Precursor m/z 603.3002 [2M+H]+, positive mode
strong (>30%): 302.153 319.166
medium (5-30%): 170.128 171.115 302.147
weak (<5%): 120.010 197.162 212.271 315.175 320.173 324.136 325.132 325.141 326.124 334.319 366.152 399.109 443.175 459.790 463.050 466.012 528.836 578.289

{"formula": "C13H23N3O3S", "precursor_ion": "C26H47N6O6S2+", "fragments": "302.153 C13H24N3O3S+; 170.128 C8H16N3O+", "groups": "sulfonamide, urea, piperidine", "smiles": "CC1(CS(=O)(=O)N2CCCC(N3CCNC3=O)C2)CC1", "instrument": "Bruker timsTOF Pro 2", "collision_energy": "20 eV", "ccs": "243.9"}
